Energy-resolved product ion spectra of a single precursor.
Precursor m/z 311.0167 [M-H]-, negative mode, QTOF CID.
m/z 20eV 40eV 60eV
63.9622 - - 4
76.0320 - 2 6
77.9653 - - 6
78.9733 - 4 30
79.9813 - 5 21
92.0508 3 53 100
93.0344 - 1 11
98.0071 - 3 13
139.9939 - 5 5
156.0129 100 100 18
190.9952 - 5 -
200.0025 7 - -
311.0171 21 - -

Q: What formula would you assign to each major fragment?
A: 156.0129 C6H6NO2S-; 98.0071 C4H4NS-; 93.0344 C6H5O-; 79.9813 H2NO2S-; 78.9733 HNO2S-
Q: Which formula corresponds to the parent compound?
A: C12H12N2O4S2
Q: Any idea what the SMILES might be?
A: Cc1ncc(CNS(=O)(=O)c2ccc(C(=O)O)cc2)s1
Q: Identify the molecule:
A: 4-{[(2-methyl-1,3-thiazol-5-yl)methyl]sulfamoyl}benzoic acid
